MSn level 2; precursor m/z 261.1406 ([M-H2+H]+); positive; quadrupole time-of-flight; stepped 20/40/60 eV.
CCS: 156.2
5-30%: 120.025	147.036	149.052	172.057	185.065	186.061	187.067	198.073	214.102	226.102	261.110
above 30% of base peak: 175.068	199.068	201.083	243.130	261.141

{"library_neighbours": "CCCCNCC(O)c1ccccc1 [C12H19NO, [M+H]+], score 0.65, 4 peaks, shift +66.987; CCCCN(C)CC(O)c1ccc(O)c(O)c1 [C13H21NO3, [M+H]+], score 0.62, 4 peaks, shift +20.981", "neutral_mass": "262.1481", "formula": "C15H19FN2O", "fragments": "243.130 C15H16FN2+, 201.083 C12H10FN2+, 199.068 C12H8FN2+, 175.068 C10H8FN2+, 147.036 C8H4FN2+", "smiles": "CC(C)C1(CO)CCN(c2ccc(F)cc2C#N)C1"}
